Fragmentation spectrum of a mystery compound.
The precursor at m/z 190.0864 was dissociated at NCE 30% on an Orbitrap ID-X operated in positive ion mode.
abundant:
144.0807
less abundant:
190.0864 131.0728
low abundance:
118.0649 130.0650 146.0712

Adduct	[M+H]+
Formula	C11H11NO2
Groups	carboxylic acid, benzene ring, indole
Smiles	Cc1cc2ccccc2n1CC(=O)O
